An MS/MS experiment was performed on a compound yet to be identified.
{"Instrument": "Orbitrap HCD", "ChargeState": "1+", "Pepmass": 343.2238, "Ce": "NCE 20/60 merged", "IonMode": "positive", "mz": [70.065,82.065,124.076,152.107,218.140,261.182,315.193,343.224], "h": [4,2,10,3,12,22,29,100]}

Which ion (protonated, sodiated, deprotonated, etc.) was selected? [M+H]+
Losses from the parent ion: C2H4 (ethylene) to 315.193
What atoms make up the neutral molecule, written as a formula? C18H26N6O
Propose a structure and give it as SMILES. O=C(C1CCC1)N1CCN(c2cc(CCC)n3c(C)nnc3n2)CC1
Name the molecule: 1-CYCLOBUTANECARBONYL-4-{3-METHYL-5-PROPYL-[1,2,4]TRIAZOLO[4,3-A]PYRIMIDIN-7-YL}PIPERAZINE
